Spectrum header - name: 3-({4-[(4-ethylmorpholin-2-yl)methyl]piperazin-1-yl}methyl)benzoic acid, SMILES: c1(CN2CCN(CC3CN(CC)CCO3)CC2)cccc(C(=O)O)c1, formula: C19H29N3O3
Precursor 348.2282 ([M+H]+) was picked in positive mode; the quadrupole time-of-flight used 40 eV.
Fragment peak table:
m/z, I
70.0660, 4
72.0818, 3
82.0663, 6
84.0816, 13
86.0972, 29
97.0766, 3
97.0892, 2
98.0846, 7
99.0925, 13
100.0766, 6
102.0920, 24
110.0970, 4
125.1079, 3
128.1076, 100
135.0449, 51
178.0871, 6
190.0873, 25
211.1683, 4
233.1293, 65
348.2295, 21
